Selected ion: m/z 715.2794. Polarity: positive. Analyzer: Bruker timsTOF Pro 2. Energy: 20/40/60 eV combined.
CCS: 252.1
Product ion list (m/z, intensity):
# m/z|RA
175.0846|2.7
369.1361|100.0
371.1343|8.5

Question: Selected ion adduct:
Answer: [2M+Na]+
Question: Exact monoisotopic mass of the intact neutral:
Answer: 346.1463
Question: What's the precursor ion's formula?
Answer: C34H44N8NaO4S2+
Question: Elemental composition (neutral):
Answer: C17H22N4O2S
Question: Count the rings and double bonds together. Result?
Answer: 9
Question: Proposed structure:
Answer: CCOc1cc(CNC(=O)NC(c2nc(C)cs2)C2CC2)ccn1
